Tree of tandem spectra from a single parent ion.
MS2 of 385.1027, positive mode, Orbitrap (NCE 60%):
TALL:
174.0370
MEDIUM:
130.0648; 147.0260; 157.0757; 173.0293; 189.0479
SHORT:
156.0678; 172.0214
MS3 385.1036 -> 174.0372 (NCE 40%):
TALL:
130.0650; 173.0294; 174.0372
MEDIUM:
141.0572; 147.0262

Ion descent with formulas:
C20H21N2O2S2+ -(C10H13NO2S)-> C10H8NS+
How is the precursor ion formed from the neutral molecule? [M+H]+
Which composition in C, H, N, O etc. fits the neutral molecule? C20H20N2O2S2
Compound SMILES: O=S(=O)(NCc1cccnc1-c1cccs1)c1ccc2c(c1)CCCC2
